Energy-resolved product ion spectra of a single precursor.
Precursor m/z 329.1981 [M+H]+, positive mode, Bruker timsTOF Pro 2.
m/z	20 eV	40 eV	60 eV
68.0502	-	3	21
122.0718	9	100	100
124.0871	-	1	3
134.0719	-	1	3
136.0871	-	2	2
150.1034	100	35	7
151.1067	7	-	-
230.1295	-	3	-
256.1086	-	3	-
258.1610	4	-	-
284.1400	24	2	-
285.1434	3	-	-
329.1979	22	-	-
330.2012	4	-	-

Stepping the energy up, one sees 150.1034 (C8H12N3+) lose its lead to 122.0718 (C6H8N3+).
fragments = 284.1400 C16H18N3O2+, 150.1034 C8H12N3+, 122.0718 C6H8N3+
formula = C18H24N4O2
smiles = CCNC(=O)c1cccc(C)c1OCc1nnc(C2CCC2)n1C
